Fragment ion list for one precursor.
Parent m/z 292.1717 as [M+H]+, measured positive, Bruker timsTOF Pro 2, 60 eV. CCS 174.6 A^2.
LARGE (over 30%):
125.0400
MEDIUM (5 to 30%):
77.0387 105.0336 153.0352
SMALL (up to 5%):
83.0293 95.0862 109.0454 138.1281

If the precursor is [M+H]+, then M = 292.1717 - 1.0073 = 291.1644 Da.
13 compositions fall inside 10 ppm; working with C17H22FNO2 (+3.3 ppm; RDBE 7).
What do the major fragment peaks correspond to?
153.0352 C8H6FO2+, loss of C9H17N
125.0400 C7H6FO+, loss of C10H17NO
105.0336 C7H5O+, loss of C10H18FNO; benzoyl
77.0387 C6H5+, loss of C11H18FNO2; phenyl
Parts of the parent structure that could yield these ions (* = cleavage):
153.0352 *Cc1ccc(C(=O)O)c(F)c1
125.0400 *C(=O)c1ccc(*)cc1F
Formula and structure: C17H22FNO2; c1(CN2CCC3(CCCCC3)C2)ccc(C(=O)O)c(F)c1
